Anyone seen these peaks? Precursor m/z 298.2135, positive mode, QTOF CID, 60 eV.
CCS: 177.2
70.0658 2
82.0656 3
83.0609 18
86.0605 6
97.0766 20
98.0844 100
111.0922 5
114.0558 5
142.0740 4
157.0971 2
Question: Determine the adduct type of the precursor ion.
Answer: [M+H]+
Question: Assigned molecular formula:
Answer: C15H27N3O3
Question: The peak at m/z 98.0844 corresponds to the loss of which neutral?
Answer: C10H18NO3
Question: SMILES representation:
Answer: CN(C(=O)CN1CCN(CC(=O)O)CC1)C1CCCCC1
Question: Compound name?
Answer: 2-(4-{[cyclohexyl(methyl)carbamoyl]methyl}piperazin-1-yl)acetic acid
